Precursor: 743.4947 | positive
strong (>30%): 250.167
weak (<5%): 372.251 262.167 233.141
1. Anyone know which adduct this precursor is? [2M+H]+
2. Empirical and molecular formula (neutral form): C19H29N7O
3. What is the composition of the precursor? C38H59N14O2+
4. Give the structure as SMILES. CNC(=O)c1nc(C)c(C)c(N2CCC(NCc3nc(C(C)C)c[nH]3)C2)n1
5. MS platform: Bruker timsTOF Pro 2
6. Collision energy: 60 eV
7. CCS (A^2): 263.3
